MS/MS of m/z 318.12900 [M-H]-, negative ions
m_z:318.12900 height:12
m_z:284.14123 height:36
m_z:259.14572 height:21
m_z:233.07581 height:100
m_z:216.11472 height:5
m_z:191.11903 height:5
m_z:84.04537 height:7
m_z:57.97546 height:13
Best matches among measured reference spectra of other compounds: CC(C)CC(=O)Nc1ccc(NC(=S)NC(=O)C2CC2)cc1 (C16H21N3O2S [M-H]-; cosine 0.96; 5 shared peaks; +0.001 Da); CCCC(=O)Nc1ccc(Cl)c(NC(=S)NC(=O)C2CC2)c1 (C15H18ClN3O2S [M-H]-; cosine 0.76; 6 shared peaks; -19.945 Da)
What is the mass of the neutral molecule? 319.1354
Give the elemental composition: C16H21N3O2S
What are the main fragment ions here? 233.07581 C12H13N2OS-, 84.04537 C4H6NO-, 57.97546 CNS-
Elucidated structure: CC(C)(C)NC(=O)c1ccc(NC(=S)NC(=O)C2CC2)cc1
Instrument: Orbitrap ID-X
Which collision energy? 20% (normalized)
